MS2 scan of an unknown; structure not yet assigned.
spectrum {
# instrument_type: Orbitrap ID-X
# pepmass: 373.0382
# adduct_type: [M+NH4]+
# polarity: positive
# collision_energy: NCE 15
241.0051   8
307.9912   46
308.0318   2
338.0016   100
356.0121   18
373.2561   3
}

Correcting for [M+NH4]+, the parent compound comes out at 373.0382 - 18.0338 = 355.0044 Da.
Candidates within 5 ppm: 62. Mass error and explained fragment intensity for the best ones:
C13H6N7O2PS +0.7 ppm, 100%
C12H15Cl2NO5S -1.2 ppm, 100%
C11H6F5N3O3S -1.8 ppm, 100%
Both C12H15Cl2NO5S and C13H6N7O2PS annotate the same product ions, yet the formula is C12H15Cl2NO5S (-1.2 ppm, RDBE 5).
Fragment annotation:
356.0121 C12H16Cl2NO5S+, loss of ammonia from the adduct (H3N)
338.0016 C12H14Cl2NO4S+, loss of H5NO
307.9912 C11H12Cl2NO3S+, loss of CH7NO2
Everything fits thiamphenicol, C12H15Cl2NO5S, SMILES ClC(Cl)C(=O)NC(CO)C(O)c1ccc(S(C)(=O)=O)cc1.
So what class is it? Benzenesulfonyl compounds
